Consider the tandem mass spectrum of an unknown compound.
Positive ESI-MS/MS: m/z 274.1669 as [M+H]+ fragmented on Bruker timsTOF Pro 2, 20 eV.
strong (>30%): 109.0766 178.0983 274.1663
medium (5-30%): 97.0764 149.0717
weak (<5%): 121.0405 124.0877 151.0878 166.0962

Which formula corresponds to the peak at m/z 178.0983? C9H12N3O+. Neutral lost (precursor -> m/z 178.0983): C5H8N2. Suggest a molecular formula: C14H19N5O. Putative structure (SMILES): Cc1c(CNC(=O)c2cncnc2C(C)C)cnn1C.
